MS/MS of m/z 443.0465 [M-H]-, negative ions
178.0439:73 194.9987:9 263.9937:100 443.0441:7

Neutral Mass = 444.0538
Candidate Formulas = C17H15F3N4O3S2 (0.0 ppm), C13H16Cl2F2N6O5 (+2.4 ppm), C25H8F4N2O2 (+3.6 ppm), C13H14F5N6O2PS (-4.3 ppm); 197 CHNOPSFCl formulas within 5 ppm
Formula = C17H15F3N4O3S2
Fragments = 178.0439 C8H8N3S-
Rdbe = 11
Smiles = Cc1nnc2sc(C(=O)NCc3ccc(S(=O)(=O)C(F)(F)F)cc3)c(N)c2c1C
Instrument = Orbitrap ID-X
Collision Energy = 30% (normalized)
